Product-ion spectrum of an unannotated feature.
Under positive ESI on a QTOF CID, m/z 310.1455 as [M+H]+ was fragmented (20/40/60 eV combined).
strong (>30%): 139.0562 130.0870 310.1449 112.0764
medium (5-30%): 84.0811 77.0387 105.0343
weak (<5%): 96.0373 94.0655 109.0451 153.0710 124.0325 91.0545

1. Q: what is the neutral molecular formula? C16H20FNO4
2. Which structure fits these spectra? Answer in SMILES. COc1ccc(CCC(=O)N2CCC(C(=O)O)CC2)cc1F
